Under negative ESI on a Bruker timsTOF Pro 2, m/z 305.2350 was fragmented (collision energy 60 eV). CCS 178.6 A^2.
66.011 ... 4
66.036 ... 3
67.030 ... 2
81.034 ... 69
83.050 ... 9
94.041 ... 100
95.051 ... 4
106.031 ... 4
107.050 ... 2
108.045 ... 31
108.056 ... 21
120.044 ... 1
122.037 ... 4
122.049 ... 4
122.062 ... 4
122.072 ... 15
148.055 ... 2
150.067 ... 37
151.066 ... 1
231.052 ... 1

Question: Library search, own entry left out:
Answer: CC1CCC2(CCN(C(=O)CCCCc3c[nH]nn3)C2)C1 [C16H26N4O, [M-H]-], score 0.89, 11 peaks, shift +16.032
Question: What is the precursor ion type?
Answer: [M-H]-
Question: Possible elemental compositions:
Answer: C17H30N4O (+1.0 ppm), C14H31FN4O2 (-2.7 ppm), C15H35N2O2P (-4.4 ppm); 8 CHNOPSFCl formulas within 10 ppm
Question: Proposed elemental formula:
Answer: C17H30N4O
Question: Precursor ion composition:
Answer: C17H29N4O-
Question: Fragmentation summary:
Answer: 108.056 C5H6N3-, 94.041 C4H4N3-, 81.034 C5H5O-
Question: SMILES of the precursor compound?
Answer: CC(C)(C)C1CCCN(C(=O)CCCCc2c[nH]nn2)CC1
